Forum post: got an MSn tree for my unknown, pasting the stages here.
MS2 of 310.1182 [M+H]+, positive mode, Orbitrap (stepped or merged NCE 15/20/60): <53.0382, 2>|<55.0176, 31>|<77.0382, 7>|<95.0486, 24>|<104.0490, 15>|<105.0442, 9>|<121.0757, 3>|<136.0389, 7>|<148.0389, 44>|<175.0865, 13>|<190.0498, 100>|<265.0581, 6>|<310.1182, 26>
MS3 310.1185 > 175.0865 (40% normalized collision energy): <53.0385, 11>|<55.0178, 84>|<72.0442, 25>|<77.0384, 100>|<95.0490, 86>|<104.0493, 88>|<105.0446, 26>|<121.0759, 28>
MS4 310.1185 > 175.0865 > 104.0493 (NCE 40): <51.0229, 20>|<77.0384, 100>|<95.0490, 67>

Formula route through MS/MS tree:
C17H16N3O3+ -(C7H5NO2)-> C10H11N2O+ -(C3H5NO)-> C7H6N+
- Deduce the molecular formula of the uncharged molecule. C17H15N3O3
- Structure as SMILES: O=C(CCn1c(=O)oc2ccccc21)NN=Cc1ccccc1
